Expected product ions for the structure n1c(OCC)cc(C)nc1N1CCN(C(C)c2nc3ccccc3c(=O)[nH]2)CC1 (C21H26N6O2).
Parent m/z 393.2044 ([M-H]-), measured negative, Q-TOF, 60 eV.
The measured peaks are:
**high [30-100%]** 124.0520 [C5H6N3O-]	171.0565 [C10H7N2O-]
**mid [5-30%]** 116.0365 [C7H4N2-]	145.0405 [C8H5N2O-]	150.0679 [C7H8N3O-]	152.0820 [C7H10N3O-]	158.0494	173.0722 [C10H9N2O-]	184.0498 [C10H6N3O-]	188.0812 [C10H10N3O-]	198.0633	214.0997 [C12H12N3O-]
CCS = 207.5
